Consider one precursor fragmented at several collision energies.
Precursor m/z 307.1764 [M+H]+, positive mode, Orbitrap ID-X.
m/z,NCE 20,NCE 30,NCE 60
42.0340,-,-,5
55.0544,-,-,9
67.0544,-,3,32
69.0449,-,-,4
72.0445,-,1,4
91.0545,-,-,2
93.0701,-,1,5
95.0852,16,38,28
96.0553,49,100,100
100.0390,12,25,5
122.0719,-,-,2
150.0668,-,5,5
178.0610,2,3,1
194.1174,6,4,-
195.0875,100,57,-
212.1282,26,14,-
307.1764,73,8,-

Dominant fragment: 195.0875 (C8H11N4O2+) at low energy, 96.0553 (C4H6N3+) at high energy.
What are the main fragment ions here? 212.1282 C11H18NO3+; 195.0875 C8H11N4O2+; 100.0390 C4H6NO2+; 96.0553 C4H6N3+; 95.0852 C7H11+; 67.0544 C5H7+. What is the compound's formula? C15H22N4O3. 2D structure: O=C(NC1CCC(CO)CC1)C1CC(=O)N(c2cn[nH]c2)C1.
